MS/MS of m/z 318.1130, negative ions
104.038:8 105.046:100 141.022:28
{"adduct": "[M-H]-", "formula": "C15H18ClN5O", "smiles": "CCNc1cc(CNC(=O)Nc2ccnc(C)c2Cl)ccn1", "instrument": "Bruker timsTOF Pro 2", "collision_energy": "60 eV", "ccs": "187.0"}
